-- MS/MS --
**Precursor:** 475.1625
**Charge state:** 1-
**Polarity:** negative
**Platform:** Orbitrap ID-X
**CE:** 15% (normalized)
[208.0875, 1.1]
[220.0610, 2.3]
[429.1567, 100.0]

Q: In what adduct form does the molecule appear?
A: [M+HCOO]-
Q: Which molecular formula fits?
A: C24H22N4O4
Q: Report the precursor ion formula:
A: C25H23N4O6-
Q: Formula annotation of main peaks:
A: 429.1567 C24H21N4O4-
Q: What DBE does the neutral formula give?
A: 16
Q: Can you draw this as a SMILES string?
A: COc1ccc(C(=O)NCC(=O)Nc2ccc(-n3cnc4ccccc43)cc2)cc1OC
